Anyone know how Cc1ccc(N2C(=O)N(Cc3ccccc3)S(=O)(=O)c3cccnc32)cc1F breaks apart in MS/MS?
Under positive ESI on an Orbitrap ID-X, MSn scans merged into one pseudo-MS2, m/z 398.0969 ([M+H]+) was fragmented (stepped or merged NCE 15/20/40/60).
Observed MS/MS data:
[51.0229,40] | [63.0229,37] | [65.0385,380] | [91.0540,999] | [148.0500,79] | [149.0535,46] | [398.0971,281]
